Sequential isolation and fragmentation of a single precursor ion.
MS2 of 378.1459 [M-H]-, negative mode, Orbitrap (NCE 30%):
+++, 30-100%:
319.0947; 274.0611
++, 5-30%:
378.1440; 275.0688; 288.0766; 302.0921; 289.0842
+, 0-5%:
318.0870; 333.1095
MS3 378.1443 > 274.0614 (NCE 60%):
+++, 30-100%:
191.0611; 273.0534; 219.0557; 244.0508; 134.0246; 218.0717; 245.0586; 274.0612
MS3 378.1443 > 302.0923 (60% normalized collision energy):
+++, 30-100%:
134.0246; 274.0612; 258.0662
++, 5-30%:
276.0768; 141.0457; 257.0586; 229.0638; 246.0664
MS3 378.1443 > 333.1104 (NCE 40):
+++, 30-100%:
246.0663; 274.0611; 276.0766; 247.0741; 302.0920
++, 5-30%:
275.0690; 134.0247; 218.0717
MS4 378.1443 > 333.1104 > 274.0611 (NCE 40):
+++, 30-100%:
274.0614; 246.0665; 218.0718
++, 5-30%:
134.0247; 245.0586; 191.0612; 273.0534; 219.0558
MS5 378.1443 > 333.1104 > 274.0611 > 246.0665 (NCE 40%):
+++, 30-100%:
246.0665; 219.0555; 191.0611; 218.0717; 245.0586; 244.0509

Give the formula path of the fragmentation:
C21H20N3O4- -(C5H12O2)-> C16H8N3O2-
C21H20N3O4- -(C3H8O2)-> C18H12N3O2-
C21H20N3O4- -(C2H5O)-> C19H15N3O3- -(C3H7O)-> C16H8N3O2- -(CO)-> C15H8N3O-
Formula: C21H21N3O4
Smiles: C#Cc1cccc(Nc2ncnc3cc(OCCOC)c(OCCO)cc23)c1
